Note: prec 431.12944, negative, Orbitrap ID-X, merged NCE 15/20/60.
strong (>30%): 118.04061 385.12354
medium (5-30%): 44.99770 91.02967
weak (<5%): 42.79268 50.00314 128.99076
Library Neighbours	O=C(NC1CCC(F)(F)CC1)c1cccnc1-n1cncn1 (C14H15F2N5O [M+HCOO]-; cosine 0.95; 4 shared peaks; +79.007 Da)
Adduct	[M+HCOO]-
Formula	C20H20ClFN4O
Fragments	385.12354 C20H19ClFN4O-, 118.04061 C6H4N3-, 91.02967 C5H3N2-, 50.00314 C3N-
Neutral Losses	CH2O2 (formic acid from the adduct) to 385.12354
Smiles	c1(C#N)ccc(N2CCC(C(=O)NC(C)c3ccc(Cl)c(F)c3)CC2)nc1
